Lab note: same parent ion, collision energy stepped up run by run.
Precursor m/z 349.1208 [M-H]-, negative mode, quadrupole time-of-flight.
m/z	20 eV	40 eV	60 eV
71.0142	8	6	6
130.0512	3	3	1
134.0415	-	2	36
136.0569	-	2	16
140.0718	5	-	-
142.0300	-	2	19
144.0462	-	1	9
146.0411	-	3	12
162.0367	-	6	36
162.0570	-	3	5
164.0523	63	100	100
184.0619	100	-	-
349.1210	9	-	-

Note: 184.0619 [C8H10NO4-] is the top peak at low CE, replaced by 164.0523 [C9H7FNO-] once the energy is high.
Question: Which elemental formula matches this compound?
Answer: C17H19FN2O5
Question: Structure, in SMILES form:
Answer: c1c(F)ccc2c1CCC(=O)N2CCC(=O)N1CCOCC1C(=O)O
